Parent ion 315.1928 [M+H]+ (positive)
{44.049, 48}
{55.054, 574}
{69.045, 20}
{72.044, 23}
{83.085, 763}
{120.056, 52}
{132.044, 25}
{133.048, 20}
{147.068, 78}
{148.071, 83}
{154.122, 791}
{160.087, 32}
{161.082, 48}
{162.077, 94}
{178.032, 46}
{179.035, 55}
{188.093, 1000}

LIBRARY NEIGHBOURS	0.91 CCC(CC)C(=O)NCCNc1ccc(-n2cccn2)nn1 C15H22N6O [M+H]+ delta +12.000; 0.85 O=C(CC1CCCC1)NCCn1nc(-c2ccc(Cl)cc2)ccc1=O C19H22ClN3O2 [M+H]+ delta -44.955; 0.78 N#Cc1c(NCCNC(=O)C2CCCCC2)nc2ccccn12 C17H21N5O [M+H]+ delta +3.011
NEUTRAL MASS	314.1855
FORMULA	C16H22N6O
FRAGMENTS	188.093 C9H10N5+; 154.122 C9H16NO+; 83.085 C6H11+
RDBE	9
SMILES	C1CCCCC1C(=O)NCCNc1ccc(-n2cccn2)nn1
INSTRUMENT	Orbitrap ID-X
COLLISION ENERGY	NCE 60
